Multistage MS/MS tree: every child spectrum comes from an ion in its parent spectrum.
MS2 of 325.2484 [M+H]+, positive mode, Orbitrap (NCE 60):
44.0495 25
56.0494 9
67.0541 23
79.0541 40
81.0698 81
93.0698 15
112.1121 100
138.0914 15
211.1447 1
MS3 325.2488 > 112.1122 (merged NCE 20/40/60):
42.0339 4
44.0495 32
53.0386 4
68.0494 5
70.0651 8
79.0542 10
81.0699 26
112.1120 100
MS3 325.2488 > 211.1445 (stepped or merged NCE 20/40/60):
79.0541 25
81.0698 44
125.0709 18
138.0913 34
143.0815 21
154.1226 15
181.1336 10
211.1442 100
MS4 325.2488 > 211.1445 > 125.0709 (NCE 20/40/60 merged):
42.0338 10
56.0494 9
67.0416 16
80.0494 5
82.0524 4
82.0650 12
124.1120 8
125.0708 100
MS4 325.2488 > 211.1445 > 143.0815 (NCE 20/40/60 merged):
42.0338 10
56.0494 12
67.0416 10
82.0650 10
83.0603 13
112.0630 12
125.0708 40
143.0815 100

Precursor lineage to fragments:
C18H33N2O3+ -(C11H19NO3)-> C7H14N+
C18H33N2O3+ -(C7H14O)-> C11H19N2O2+ -(C5H10O)-> C6H9N2O+
C18H33N2O3+ -(C7H14O)-> C11H19N2O2+ -(C5H8)-> C6H11N2O2+
FORMULA: C18H32N2O3
SMILES: CN(CC1(O)CCCC1)C(=O)NC1CCOC2(CCCCC2)C1
